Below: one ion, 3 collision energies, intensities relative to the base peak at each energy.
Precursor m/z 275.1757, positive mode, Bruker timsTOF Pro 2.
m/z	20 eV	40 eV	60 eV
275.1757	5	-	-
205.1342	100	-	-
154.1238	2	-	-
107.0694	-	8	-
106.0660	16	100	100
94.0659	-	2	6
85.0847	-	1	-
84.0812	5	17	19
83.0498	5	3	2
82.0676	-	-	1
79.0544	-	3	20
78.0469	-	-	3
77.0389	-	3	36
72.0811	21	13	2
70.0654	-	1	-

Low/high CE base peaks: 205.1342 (C12H17N2O+) / 106.0660 (C7H8N+).
Selected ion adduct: [M+H]+
What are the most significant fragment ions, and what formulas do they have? 205.1342 C12H17N2O+; 106.0660 C7H8N+; 84.0812 C5H10N+; 79.0544 C6H7+; 77.0389 C6H5+; 72.0811 C4H10N+
Proposed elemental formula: C16H22N2O2
Compound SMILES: c1cccc(NC(=O)CN(CC2CCOC2)C2CC2)c1
